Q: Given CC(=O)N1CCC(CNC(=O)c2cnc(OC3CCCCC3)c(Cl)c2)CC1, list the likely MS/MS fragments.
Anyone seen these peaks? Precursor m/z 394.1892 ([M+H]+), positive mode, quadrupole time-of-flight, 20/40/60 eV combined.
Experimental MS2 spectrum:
  98.097:22
  127.990:6
  140.108:8
  155.985:42
  157.134:19
  270.102:12
  312.113:100
